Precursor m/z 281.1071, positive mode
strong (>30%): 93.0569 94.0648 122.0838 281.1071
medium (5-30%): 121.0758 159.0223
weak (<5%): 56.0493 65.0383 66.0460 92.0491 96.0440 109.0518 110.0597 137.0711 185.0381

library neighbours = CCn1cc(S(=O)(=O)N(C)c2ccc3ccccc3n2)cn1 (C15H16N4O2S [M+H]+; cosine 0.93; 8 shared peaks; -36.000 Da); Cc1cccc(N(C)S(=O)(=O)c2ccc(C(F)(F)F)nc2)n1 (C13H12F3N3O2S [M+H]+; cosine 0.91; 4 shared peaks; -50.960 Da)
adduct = [M+H]+
neutral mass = 280.0994
candidate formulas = C10H10F2N8 (+0.6 ppm), C12H22ClO3P (+1.1 ppm), C12H16N4O2S (+1.5 ppm), C17H13FN2O (-4.9 ppm); 15 CHNOPSFCl formulas within 5 ppm
formula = C12H16N4O2S
smiles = c1(C)cccc(N(C)S(=O)(=O)c2cnn(CC)c2)n1
instrument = Orbitrap ID-X
collision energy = stepped or merged NCE 20/30/60
